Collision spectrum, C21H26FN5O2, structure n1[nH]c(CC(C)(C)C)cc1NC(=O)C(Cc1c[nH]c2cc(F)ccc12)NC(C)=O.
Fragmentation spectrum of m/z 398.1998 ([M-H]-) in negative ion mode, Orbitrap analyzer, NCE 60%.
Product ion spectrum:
152.1186 100
209.1400 85
98.0242 26
41.9981 3
178.0979 3
